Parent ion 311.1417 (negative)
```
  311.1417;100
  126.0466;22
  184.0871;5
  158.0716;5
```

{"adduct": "[M-H]-", "neutral_mass": "312.1499", "candidate_formulas": "C15H27ClF2S (-0.1 ppm), C16H25O4P (-0.2 ppm), C16H17FN6 (-2.9 ppm), C14H26ClFO4 (-4.4 ppm); 18 CHNOPSFCl formulas within 5 ppm", "formula": "C16H17FN6", "groups": "benzene ring; piperazine; imidazole; pyrimidine; aryl fluoride", "smiles": "Cc1ncnc(N2CCN(c3nc4ccccc4[nH]3)CC2)c1F", "instrument": "Orbitrap ID-X", "collision_energy": "NCE 20"}
